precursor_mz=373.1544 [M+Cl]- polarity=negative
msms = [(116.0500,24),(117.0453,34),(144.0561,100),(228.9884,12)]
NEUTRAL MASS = 338.1855
CANDIDATE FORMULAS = C18H30N2S2 (-0.1 ppm), C23H24F2 (+1.2 ppm), C18H22N6O (-1.5 ppm), C16H32FO2PS (+1.6 ppm), C10H24ClFN10 (-2.4 ppm); 19 CHNOPSFCl formulas within 5 ppm
FORMULA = C18H22N6O
PRECURSOR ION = C18H22ClN6O-
FRAGMENTS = 144.0561 C8H6N3-; 117.0453 C7H5N2-
RDBE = 11
SMILES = c1(-c2cn(CCNC(=O)c3cc(C(C)C)nn3C)nn2)ccccc1
INSTRUMENT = Orbitrap ID-X
COLLISION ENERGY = NCE 60%
